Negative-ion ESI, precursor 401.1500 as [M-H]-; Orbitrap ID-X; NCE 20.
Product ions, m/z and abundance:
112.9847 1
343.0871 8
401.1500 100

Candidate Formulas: C21H26ClF3O2 (-0.2 ppm), C19H23ClN6O2 (+0.4 ppm), C18H33Cl2FO2S (+2.6 ppm), C13H24F2N4O8 (+2.6 ppm), C13H27FN4O7S (-2.9 ppm); 68 CHNOPSFCl formulas within 5 ppm
Formula: C19H23ClN6O2
Precursor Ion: C19H22ClN6O2-
Smiles: Cn1c(CN2CCC(C3(C)NC(=O)NC3=O)CC2)nnc1-c1ccc(Cl)cc1
